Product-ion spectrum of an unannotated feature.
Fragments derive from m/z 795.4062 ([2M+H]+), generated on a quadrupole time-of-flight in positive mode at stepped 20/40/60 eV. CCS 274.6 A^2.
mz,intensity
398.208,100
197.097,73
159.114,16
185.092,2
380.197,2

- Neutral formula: C22H27N3O4
- Proposed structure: CNC(=O)CC1CN(C(=O)NCc2ccc(-c3cccc(OC)c3)cc2)CC1O
